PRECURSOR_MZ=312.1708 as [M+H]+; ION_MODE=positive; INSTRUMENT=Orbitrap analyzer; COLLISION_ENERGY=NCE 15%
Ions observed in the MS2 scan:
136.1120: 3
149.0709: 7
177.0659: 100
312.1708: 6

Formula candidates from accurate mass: C10H23ClFN7O (-0.5 ppm), C18H21N3O2 (+0.5 ppm), C11H21N9S (-1.7 ppm), C15H22FN3O3 (-3.2 ppm); 13 CHNOPSFCl formulas within 5 ppm. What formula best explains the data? C18H21N3O2. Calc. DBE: 10. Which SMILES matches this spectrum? O=C(Cn1nc(C2CC2)ccc1=O)NCCCc1ccccc1.
